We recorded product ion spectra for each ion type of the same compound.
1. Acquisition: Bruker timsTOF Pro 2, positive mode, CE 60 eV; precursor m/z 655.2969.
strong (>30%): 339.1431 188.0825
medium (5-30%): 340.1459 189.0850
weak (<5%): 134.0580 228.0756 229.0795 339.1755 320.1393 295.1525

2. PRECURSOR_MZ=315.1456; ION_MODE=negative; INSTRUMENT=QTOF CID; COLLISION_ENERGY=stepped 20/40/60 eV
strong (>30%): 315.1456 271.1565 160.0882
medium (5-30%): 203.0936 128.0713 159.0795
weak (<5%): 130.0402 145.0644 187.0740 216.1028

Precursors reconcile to 316.1538 from 655.2969 as [2M+Na]+, 316.1529 from 315.1456 as [M-H]-.
- What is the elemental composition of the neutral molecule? C16H20N4O3
- Give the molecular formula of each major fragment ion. from the [M-H]- precursor, 271.1565 C15H19N4O-, 203.0936 C10H11N4O-, 160.0882 C9H10N3-, 128.0713 C6H10NO2-
- 2D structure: Cc1cc(C)n2nc(C)c(C(=O)N3CCC(C)(C(=O)O)C3)c2n1
